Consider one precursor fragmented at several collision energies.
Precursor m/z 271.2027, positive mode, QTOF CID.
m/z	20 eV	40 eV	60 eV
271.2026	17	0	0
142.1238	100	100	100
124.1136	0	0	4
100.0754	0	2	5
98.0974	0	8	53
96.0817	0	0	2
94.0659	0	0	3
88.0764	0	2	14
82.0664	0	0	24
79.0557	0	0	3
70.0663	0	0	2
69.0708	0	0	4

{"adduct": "[M+H]+", "fragments": "142.1238 C8H16NO+; 98.0974 C6H12N+; 88.0764 C4H10NO+; 82.0664 C5H8N+", "formula": "C14H26N2O3", "smiles": "C1CC(CN(C)C2CC(C)OC2=O)CCN1CCO"}
